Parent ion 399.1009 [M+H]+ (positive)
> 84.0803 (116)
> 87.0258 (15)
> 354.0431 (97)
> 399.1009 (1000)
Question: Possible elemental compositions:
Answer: C10H16F2N8O5S (+1.0 ppm), C15H21F3N2O3S2 (-2.4 ppm), C20H16ClFN4O2 (-2.4 ppm), C10H20Cl2N10OS (+4.2 ppm); 108 CHNOPSFCl formulas within 5 ppm
Question: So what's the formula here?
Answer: C15H21F3N2O3S2
Question: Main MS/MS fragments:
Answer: 354.0431 C13H15F3NO3S2+, 84.0803 C5H10N+
Question: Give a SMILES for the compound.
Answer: CN(C)CC1CSCCCN1S(=O)(=O)c1ccc(OC(F)(F)F)cc1
Question: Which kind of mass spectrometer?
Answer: Orbitrap ID-X
Question: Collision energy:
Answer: NCE 20
